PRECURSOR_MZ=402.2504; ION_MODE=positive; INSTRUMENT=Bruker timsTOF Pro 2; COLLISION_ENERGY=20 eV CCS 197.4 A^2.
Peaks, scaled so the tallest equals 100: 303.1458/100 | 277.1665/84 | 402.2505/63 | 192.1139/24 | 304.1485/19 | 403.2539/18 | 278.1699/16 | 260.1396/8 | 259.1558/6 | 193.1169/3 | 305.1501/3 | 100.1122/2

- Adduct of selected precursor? [M+H]+
- Which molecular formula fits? C21H31N5O3
- Any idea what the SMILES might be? c1cccnc1C(=O)N1CCC(NC(=O)CCCNC(=O)NC2CCCCC2)C1
